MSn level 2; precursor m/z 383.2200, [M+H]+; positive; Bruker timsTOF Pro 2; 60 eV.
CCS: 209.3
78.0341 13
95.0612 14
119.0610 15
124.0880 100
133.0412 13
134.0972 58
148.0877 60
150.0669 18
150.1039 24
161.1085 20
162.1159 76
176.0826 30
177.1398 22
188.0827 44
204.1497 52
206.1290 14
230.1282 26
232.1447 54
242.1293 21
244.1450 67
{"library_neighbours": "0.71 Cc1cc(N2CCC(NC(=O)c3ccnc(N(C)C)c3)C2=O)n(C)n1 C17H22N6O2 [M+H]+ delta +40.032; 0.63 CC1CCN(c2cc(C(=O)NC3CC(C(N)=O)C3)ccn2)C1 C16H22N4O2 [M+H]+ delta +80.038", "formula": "C20H26N6O2", "fragments": "244.1450 C14H18N3O+; 232.1447 C13H18N3O+; 162.1159 C10H14N2+; 148.0877 C8H10N3+; 124.0880 C6H10N3+", "groups": "amide, lactam, pyridine, pyrrolidine, pyrazole", "name": "N-[1-(1,3-dimethyl-1H-pyrazol-5-yl)-2-oxopyrrolidin-3-yl]-2-(3-methylpyrrolidin-1-yl)pyridine-4-carboxamide", "smiles": "Cc1cc(N2CCC(NC(=O)c3ccnc(N4CCC(C)C4)c3)C2=O)n(C)n1"}
